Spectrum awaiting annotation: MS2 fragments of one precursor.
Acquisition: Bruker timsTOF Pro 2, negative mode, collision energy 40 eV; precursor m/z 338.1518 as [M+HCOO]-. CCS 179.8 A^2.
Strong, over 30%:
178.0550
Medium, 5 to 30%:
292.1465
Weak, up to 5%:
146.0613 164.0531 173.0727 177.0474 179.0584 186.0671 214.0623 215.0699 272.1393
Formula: C15H20FN3O2
Smiles: CCC(C)NC(=O)CNc1cc2c(cc1F)NC(=O)CC2
